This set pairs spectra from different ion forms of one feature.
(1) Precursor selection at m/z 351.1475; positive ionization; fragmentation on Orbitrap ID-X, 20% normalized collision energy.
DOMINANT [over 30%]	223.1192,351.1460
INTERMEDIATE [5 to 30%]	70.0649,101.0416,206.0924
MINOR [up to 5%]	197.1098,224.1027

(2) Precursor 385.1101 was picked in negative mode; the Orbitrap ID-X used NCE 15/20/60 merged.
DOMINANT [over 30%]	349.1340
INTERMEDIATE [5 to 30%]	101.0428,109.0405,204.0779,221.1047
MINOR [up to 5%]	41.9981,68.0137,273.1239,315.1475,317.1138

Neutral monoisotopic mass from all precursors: 350.1402 from 351.1475 as [M+H]+; 350.1407 from 385.1101 as [M+Cl]-.
{"formula": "C16H22N4O3S", "fragments": "from the [M+Cl]- precursor, 349.1340 C16H21N4O3S-; 221.1047 C10H13N4O2-; 204.0779 C10H10N3O2-; 109.0405 C5H5N2O-; 101.0428 C5H9S-", "smiles": "Cc1nc(C(=O)N2CCC(NC(=O)C3CCCSC3)C2)cc(=O)[nH]1"}
